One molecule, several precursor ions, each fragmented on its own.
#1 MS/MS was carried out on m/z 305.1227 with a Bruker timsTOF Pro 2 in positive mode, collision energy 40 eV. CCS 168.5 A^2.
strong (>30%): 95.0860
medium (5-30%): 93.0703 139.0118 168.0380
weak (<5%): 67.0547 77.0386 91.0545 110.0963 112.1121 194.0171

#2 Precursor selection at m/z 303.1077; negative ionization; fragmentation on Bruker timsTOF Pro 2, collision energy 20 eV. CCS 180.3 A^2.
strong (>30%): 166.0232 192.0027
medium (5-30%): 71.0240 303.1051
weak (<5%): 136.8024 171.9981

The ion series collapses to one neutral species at 304.1154 from 305.1227 as [M+H]+; 304.1150 from 303.1077 as [M-H]-.
Formula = C12H15F3N4O2
Fragments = from the [M-H]- precursor, 192.0027 C5HF3N3O2-; 171.9981 C5F2N3O2-; 166.0232 C4H3F3N3O-; 71.0240 C2H3N2O-
Smiles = C(F)(F)(F)c1noc(CNC(=O)NC2CCC=CCC2)n1
